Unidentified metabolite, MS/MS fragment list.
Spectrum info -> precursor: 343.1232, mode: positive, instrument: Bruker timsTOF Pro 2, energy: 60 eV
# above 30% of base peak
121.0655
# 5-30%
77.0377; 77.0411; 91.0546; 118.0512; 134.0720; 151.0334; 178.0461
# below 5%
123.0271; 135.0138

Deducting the [M+H]+ adduct from the precursor gives 343.1232 - 1.0073 = 342.1159 Da.
10 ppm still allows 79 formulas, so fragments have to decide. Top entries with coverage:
C14H19FN4O3S -0.8 ppm, 100%
C12H21F2N2O5P +0.9 ppm, 100%
C17H18N4O2S +2.6 ppm, 100%
C9H14F4N8O2 -4.9 ppm, 100%
C14H16F2N4O4 +5.7 ppm, 100%
Tied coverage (C17H18N4O2S / C9H14F4N8O2). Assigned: C17H18N4O2S | +2.6 ppm | RDBE 11
Fragment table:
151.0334 C7H7N2S+, loss of C10H12N2O2
134.0720 C7H8N3+, loss of C10H11NO2S
121.0655 C8H9O+, loss of C9H10N4OS; methoxybenzyl
91.0546 C7H7+, loss of C10H12N4O2S; benzyl/tropylium
77.0377 C6H5+, loss of C11H14N4O2S; phenyl
Annotated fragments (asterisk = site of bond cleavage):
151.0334 *CSc1nnc(C)c(C)c1*
134.0720 *c1nnc(C)c(C)c1C#N
121.0655 *Cc1ccc(OC)cc1
91.0546 *Cc1ccc(*)cc1
So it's C(Sc1nnc(C)c(C)c1C#N)C(=O)NCc1ccc(OC)cc1, which fits C17H18N4O2S.
